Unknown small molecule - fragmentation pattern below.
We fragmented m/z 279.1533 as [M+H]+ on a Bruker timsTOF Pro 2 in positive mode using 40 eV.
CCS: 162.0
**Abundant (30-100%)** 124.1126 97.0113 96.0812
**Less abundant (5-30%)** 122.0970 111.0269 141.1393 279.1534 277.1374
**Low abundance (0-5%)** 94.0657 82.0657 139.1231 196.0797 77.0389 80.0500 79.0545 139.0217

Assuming [M+H]+, subtracting the adduct gives 279.1533 - 1.0073 = 278.1460 Da for the neutral.
18 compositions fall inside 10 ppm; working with C15H22N2OS (+2.7 ppm; RDBE 6).
Interpretation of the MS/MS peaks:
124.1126 C8H14N+, loss of C7H9NOS
122.0970 C8H12N+, loss of C7H11NOS
111.0269 C6H7S+, loss of C9H16N2O
97.0113 C5H5S+, loss of C10H18N2O
96.0812 C6H10N+, loss of C9H13NOS
Hence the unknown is O=C(CCc1ccsc1)NC1CCN2CCCCC12, corresponding to C15H22N2OS.
Exact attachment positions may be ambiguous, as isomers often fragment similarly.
